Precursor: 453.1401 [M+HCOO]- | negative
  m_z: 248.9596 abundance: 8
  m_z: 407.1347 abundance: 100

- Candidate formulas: C20H24O9 (-0.3 ppm), C16H26ClF5N2S (-1.6 ppm), C26H26Cl2 (+1.8 ppm), C20H28Cl2F2O2 (-3.8 ppm); 87 CHNOPSFCl formulas within 5 ppm
- Assigned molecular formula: C20H24O9
- Pathway, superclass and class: Polyketides / Naphthalenes
- Annotation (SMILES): COc1cc(OC2OC(CO)C(O)C(O)C2O)cc2cc(C)c(C(C)=O)c(O)c12
- Name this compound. Tinnevellin glucoside
- Reported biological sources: Senna alexandrina
- Which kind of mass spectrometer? Orbitrap ID-X
- CE: NCE 15
